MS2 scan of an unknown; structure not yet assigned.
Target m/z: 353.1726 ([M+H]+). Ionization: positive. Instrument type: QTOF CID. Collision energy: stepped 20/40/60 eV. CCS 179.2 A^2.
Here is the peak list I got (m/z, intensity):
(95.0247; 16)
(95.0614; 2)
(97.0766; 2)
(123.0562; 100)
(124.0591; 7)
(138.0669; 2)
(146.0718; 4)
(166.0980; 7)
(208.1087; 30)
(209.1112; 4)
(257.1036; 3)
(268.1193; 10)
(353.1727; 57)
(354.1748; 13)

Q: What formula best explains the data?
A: C18H20N6O2
Q: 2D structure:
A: CCn1ccnc1C(=O)N1CCOCC1c1ncnn1-c1ccccc1
